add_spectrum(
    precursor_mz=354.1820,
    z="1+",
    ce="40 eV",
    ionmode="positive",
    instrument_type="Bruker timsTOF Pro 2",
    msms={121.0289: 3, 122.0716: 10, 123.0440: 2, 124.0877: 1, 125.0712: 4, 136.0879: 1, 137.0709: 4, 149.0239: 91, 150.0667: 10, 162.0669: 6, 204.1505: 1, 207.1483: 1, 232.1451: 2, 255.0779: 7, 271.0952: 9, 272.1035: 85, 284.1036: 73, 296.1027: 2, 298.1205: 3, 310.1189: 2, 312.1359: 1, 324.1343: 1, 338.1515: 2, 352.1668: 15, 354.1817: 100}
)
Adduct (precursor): [M+H]+
Calculated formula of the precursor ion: C20H24N3O3+
Interpret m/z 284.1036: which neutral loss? C5H10
Top-ranked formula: C20H23N3O3
Give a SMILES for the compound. Cc1cc(NC(=O)c2ccc3c(c2)OCO3)cnc1N1CCCCC1C
